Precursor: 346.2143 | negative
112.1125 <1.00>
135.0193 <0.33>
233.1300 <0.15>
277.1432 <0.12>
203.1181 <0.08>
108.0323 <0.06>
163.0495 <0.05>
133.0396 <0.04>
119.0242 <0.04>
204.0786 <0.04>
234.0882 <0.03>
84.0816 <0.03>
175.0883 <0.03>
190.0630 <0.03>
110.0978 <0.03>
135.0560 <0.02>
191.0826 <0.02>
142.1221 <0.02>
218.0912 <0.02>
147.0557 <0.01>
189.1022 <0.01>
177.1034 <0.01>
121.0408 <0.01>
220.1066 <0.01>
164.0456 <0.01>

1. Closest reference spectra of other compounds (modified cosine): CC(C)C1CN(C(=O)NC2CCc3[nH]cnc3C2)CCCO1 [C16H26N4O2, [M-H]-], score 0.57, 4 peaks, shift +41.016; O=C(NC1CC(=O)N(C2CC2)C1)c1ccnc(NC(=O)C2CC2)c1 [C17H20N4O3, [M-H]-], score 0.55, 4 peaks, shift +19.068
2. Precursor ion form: [M-H]-
3. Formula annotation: C19H29N3O3
4. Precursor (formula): C19H28N3O3-
5. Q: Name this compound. N-[6-(cyclopentyloxy)pyridin-3-yl]-2-(propan-2-yl)-1,4-oxazepane-4-carboxamide
6. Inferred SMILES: CC(C)C1CN(C(=O)Nc2ccc(OC3CCCC3)nc2)CCCO1
7. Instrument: Bruker timsTOF Pro 2
8. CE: 40 eV
9. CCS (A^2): 198.5
